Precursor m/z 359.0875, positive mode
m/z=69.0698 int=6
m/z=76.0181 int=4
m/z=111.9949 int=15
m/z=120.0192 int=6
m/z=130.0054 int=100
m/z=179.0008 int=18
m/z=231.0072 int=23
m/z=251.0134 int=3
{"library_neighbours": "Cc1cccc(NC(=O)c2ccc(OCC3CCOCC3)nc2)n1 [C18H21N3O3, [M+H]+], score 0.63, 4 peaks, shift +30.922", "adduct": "[M+H]+", "candidate_formulas": "C14H14F3N4O2P (-1.2 ppm), C15H14ClF3N4O (-1.7 ppm), C11H15FN8OS2 (+2.2 ppm), C10H17ClF2N6O2S (+3.3 ppm), C26H14S (-3.9 ppm); 70 CHNOPSFCl formulas within 5 ppm", "formula": "C15H14ClF3N4O", "fragments": "231.0072 C10H4ClN4O+; 111.9949 C5H3ClN+; 76.0181 C5H2N+; 69.0698 C5H9+", "smiles": "c1cnc(-n2ncc(C(=O)NC3CCCC3)c2C(F)(F)F)c(Cl)c1", "instrument": "Orbitrap ID-X", "collision_energy": "NCE 60%"}
